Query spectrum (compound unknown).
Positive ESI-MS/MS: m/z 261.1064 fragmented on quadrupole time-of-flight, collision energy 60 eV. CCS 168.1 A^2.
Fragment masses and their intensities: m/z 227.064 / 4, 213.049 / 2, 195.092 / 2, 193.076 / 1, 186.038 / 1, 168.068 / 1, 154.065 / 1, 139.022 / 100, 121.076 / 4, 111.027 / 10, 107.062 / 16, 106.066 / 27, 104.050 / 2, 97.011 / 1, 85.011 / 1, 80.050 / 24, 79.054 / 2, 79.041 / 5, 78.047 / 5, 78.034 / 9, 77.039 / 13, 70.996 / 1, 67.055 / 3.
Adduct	[M+H]+
Formula	C14H16N2OS
Smiles	Cc1cc(C(=O)NC(C)c2cccnc2)sc1C
